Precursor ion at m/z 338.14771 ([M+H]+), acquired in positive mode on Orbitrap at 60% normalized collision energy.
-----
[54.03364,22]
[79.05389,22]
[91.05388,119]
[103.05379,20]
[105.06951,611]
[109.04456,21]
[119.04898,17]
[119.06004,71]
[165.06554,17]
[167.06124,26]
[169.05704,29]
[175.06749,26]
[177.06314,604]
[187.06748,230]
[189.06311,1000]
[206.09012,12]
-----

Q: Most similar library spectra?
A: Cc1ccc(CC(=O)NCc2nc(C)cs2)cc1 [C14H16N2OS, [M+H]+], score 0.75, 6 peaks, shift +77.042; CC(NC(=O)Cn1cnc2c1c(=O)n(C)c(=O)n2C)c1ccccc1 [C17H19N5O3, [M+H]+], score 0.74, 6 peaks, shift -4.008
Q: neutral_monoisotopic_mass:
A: 337.1402
Q: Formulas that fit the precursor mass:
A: C9H20ClF4N7 (-0.2 ppm), C17H18F3N3O (+0.7 ppm), C19H22ClF2N (-1.3 ppm), C16H29Cl2NS (+1.9 ppm), C15H23N5S2 (+2.8 ppm); 24 CHNOPSFCl formulas within 5 ppm
Q: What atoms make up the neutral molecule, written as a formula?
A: C17H18F3N3O
Q: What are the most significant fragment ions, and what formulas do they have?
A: 189.06311 C8H8F3N2+; 177.06314 C7H8F3N2+; 105.06951 C8H9+
Q: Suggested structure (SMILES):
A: Cc1cc(C(F)(F)F)nc(CCNC(=O)CCc2ccccc2)n1
